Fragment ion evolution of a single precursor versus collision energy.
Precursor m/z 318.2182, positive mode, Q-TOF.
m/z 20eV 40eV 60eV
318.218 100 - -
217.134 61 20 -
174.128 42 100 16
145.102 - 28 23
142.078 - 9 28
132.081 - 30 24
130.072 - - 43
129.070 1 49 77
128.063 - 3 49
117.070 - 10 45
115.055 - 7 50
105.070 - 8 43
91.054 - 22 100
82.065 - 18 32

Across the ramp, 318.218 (C18H28N3O2+) is the base peak at the low end and 91.054 (C7H7+) at the high end.
1. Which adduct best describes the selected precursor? [M+H]+
2. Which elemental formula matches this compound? C18H27N3O2
3. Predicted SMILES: NCC1(c2ccccc2)CCN(C(=O)NCC2CCCO2)CC1
